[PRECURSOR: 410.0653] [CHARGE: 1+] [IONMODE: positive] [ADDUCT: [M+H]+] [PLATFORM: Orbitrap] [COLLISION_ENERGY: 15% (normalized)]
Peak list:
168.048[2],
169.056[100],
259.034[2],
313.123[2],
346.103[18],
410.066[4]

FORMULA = C17H16FN3O4S2
GROUPS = alcohol; aniline nitrogen; sulfonamide; benzene ring; pyridine; pyrrolidine; thiophene
SMILES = O=c1[nH]ccc2cc(F)c(NS(=O)(=O)c3ccc(N4CCC(O)C4)s3)cc12
